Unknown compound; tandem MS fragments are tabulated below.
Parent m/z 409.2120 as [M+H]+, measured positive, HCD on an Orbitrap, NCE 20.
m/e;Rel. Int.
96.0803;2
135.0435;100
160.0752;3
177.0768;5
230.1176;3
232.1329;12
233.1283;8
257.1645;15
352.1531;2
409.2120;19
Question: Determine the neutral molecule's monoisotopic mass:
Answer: 408.2049
Question: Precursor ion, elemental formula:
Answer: C24H29N2O4+
Question: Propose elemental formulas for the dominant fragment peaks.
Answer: 257.1645 C16H21N2O+, 233.1283 C13H17N2O2+, 232.1329 C14H18NO2+, 230.1176 C14H16NO2+, 135.0435 C8H7O2+
Question: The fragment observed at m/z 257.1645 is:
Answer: C16H21N2O+
Question: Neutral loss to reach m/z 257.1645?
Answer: C8H8O3
Question: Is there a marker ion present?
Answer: 135.0435 = methylenedioxybenzyl or methoxybenzoyl
Question: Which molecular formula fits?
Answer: C24H28N2O4
Question: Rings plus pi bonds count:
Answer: 12
Question: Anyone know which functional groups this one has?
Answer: amide, methoxy, benzene ring, piperidine
Question: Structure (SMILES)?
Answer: COc1ccccc1C(=O)N1CCC(COc2ccccc2C(=O)NC2CC2)CC1
